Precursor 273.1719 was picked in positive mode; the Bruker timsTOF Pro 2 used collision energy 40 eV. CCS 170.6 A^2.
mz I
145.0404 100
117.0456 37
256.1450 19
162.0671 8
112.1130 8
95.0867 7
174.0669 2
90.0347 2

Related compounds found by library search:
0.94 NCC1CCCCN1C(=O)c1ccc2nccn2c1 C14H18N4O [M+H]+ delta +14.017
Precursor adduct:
[M+H]+
Neutral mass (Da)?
272.1637
Determine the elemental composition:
C15H20N4O
Losses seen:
H3N (ammonia) to 256.1450
Can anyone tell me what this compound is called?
1-(1-{imidazo[1,2-a]pyridine-6-carbonyl}-3-methylpiperidin-2-yl)methanamine
Proposed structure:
CC1CCCN(C(=O)c2ccc3nccn3c2)C1CN
